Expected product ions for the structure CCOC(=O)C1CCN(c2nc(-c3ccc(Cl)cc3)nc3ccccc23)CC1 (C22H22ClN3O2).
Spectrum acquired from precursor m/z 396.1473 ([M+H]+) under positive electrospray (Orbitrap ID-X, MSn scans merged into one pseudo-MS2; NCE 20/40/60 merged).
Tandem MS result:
396.1471(100) (C22H23ClN3O2+)
368.1156(65) (C20H19ClN3O2+)
241.0527(34) (C14H10ClN2+)
239.0370(30) (C14H8ClN2+)
206.0839(28) (C14H10N2+)
268.0636(19) (C15H11ClN3+)
129.0446(14) (C8H5N2+)
130.0399(10)
104.0494(9)
205.0761(7) (C14H9N2+)
102.0337(7)
75.0228(5) (C6H3+)
82.0650(4) (C5H8N+)
103.0415(4)
256.0636(3) (C14H11ClN3+)
120.0443(3) (C7H6NO+)
